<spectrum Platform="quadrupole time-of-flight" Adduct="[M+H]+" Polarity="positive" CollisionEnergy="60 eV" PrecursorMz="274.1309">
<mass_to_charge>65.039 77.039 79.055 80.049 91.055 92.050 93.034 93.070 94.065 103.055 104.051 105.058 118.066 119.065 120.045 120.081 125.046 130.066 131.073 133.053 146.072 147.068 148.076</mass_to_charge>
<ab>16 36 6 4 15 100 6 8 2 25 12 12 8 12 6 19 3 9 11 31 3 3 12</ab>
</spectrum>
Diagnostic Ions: 77.039 = phenyl
Formula: C13H15N5O2
Smiles: n1cnn(C)c1NC(=O)c1cccc(NC(=O)CC)c1
